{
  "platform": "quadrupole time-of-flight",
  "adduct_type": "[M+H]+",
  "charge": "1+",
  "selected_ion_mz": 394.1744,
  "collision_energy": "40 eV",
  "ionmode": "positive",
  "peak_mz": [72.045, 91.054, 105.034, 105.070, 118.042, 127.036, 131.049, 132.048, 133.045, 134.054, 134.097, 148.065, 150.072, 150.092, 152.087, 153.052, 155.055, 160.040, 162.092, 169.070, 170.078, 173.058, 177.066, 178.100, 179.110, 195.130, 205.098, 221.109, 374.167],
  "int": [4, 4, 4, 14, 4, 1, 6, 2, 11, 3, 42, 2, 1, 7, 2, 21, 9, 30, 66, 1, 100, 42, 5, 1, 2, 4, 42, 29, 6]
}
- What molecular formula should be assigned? C20H22F3N3O2
- Enter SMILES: CC(NC(=O)NCc1ccc(C(=O)N(C)C)cc1)c1ccc(C(F)(F)F)cc1
- Which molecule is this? N,N-dimethyl-4-[({[(1R)-1-[4-(trifluoromethyl)phenyl]ethyl]carbamoyl}amino)methyl]benzamide
